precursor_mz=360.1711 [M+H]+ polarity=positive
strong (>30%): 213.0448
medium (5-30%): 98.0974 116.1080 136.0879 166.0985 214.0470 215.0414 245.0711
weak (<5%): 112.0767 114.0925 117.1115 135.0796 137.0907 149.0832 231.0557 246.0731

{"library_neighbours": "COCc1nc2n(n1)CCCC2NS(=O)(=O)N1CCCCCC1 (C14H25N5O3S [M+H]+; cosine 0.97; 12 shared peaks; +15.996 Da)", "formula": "C14H25N5O4S", "smiles": "COCc1nc2n(n1)CCCC2NS(=O)(=O)N1CC(C)OC(C)C1", "instrument": "Bruker timsTOF Pro 2", "collision_energy": "40 eV", "ccs": "185.3"}
